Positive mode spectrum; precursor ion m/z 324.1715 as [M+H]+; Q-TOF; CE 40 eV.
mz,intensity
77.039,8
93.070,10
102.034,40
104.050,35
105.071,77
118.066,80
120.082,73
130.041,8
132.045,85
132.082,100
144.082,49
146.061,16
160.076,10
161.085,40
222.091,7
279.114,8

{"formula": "C19H21N3O2", "rdbe": "11", "smiles": "CN(C)Cc1ccccc1CNC(=O)COc1ccc(C#N)cc1"}
